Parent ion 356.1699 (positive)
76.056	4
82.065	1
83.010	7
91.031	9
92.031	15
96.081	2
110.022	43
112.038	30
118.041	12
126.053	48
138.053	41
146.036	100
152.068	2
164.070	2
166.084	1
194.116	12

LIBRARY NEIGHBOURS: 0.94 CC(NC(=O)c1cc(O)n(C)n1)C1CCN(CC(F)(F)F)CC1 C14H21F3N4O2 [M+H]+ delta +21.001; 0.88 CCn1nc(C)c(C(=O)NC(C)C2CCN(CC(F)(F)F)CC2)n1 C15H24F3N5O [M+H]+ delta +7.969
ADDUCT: [M+H]+
CANDIDATE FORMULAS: C16H20F3N5O (+1.8 ppm), C14H25F3N3O2P (-2.9 ppm), C18H23F2NO4 (+8.8 ppm); 49 CHNOPSFCl formulas within 10 ppm
FORMULA: C16H20F3N5O
SMILES: C(=O)(NC(C)C1CCN(CC(F)(F)F)CC1)c1cc2ncccn2n1
INSTRUMENT: Bruker timsTOF Pro 2
COLLISION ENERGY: 60 eV
CCS: 179.7
